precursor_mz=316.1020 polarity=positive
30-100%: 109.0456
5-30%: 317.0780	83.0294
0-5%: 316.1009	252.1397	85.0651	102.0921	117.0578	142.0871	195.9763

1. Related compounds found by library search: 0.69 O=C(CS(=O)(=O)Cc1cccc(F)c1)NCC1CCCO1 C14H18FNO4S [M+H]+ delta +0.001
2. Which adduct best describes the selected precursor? [M+H]+
3. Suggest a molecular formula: C14H18FNO4S
4. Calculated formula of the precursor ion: C14H19FNO4S+
5. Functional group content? amide, sulfone, benzene ring, aryl fluoride
6. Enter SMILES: O=S(=O)(CC(=O)NCC1CCCO1)Cc1ccc(F)cc1
7. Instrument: Bruker timsTOF Pro 2
8. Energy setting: stepped 20/40/60 eV
9. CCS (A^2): 167.0
